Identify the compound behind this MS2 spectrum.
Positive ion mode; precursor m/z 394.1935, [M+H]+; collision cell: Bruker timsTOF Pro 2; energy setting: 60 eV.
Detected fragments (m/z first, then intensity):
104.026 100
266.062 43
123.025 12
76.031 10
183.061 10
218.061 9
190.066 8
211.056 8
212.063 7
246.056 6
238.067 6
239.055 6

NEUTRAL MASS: 393.1853
PRECURSOR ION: C23H25FN3O2+
FRAGMENTS: 266.062 C16H9FNO2+; 246.056 C16H8NO2+; 238.067 C15H9FNO+
FORMULA: C23H24FN3O2
RDBE: 13
GROUPS: amide, primary amine, benzene ring, piperidine, aryl fluoride
SMILES: CC(N)C1CCCN(C(=O)c2ccccc2-c2ncc(-c3ccccc3F)o2)C1
